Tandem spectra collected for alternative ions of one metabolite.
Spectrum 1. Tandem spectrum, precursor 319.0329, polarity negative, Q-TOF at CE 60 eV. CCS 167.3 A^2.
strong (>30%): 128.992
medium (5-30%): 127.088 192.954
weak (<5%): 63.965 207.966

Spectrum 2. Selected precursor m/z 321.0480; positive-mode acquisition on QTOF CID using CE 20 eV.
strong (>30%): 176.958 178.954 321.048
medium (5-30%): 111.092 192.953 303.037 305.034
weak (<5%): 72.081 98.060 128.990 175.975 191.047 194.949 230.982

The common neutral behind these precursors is 320.0402 from 319.0329 as [M-H]-; 320.0407 from 321.0480 as [M+H]+.
formula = C12H14ClFN2O3S
fragments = from the [M-H]- precursor, 207.966 C6H4ClFNO2S-, 192.954 C6H3ClFO2S-, 128.992 C6H3ClF-, 127.088 C6H11N2O-
smiles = CC1(C)CNC(=O)C1NS(=O)(=O)c1ccc(F)c(Cl)c1
name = 3-chloro-N-(4,4-dimethyl-2-oxopyrrolidin-3-yl)-4-fluorobenzene-1-sulfonamide
